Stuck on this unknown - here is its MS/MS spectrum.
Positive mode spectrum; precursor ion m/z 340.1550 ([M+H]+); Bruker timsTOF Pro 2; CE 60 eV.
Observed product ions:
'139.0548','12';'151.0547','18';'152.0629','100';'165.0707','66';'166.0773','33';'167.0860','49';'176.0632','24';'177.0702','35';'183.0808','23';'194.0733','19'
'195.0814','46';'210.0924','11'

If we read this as [M+H]+, the neutral should be 340.1550 - 1.0073 = 339.1477 Da.
46 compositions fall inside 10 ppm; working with C20H21NO4 (+2.0 ppm; RDBE 11).
Identify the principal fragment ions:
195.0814 C14H11O+, loss of C6H11NO3
194.0733 C14H10O+, loss of C6H12NO3
183.0808 C13H11O+, loss of C7H11NO3
177.0702 C14H9+, loss of C6H13NO4
176.0632 C14H8+, loss of C6H14NO4
167.0860 C13H11+, loss of C7H11NO4
166.0773 C13H10+, loss of C7H12NO4
165.0707 C13H9+, loss of C7H13NO4
152.0629 C12H8+, loss of C8H14NO4
Answer: C20H21NO4, CC(C)(CC(=O)Nc1cccc(-c2ccc3c(c2)CCO3)c1)C(=O)O
